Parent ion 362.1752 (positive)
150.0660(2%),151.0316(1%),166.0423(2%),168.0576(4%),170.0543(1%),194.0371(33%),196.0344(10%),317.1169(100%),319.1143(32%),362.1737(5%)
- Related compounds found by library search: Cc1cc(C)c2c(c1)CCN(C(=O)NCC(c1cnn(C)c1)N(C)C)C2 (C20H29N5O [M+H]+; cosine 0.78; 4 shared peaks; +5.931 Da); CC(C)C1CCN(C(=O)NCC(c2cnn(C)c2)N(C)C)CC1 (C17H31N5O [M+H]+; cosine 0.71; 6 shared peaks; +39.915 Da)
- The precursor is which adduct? [M+H]+
- Possible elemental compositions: C18H24ClN5O (+2.7 ppm), C18H32ClNS2 (+4.0 ppm), C12H29Cl2N5O3 (+8.8 ppm), C11H29FN5O3PS (-9.3 ppm); 61 CHNOPSFCl formulas within 10 ppm
- Candidate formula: C18H24ClN5O
- What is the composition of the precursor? C18H25ClN5O+
- What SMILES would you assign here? C1c2cccc(Cl)c2CCN1C(=O)NCC(c1cnn(C)c1)N(C)C
- Instrument: Bruker timsTOF Pro 2
- Energy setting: 20 eV
- Collision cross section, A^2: 191.6
